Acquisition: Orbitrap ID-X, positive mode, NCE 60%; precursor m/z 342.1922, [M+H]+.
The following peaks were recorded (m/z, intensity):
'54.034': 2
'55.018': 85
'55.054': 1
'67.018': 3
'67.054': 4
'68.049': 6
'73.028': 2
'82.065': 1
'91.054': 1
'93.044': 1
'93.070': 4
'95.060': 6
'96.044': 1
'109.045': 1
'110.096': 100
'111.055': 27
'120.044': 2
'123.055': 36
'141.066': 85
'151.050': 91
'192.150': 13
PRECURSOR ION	C18H24N5O2+
FORMULA	C18H23N5O2
GROUPS	amide; piperidine; pyrrolidine; pyrazole; pyrimidine
SMILES	Cc1cnn(C2CC3CCC(C2)N3C(=O)Cn2cnc(C)cc2=O)c1
